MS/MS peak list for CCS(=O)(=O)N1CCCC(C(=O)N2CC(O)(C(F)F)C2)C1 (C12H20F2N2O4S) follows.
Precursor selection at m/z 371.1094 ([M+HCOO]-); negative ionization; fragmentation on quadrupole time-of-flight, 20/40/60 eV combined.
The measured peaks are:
strong (>30%): 93.016 325.104
medium (5-30%): 219.081 285.092 305.099 371.109
weak (<5%): 82.030 98.062 122.061 124.078 127.088 164.073 202.056 233.111
